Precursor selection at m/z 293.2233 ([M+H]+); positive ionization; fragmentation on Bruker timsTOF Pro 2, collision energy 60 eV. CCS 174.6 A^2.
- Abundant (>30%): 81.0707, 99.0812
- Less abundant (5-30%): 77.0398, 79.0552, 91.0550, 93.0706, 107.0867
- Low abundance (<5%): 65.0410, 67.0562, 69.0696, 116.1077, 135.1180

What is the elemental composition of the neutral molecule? C17H28N2O2. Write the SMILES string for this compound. O=C(NCC1CCOCC1)NC1CC2CC1C1CCCC21.
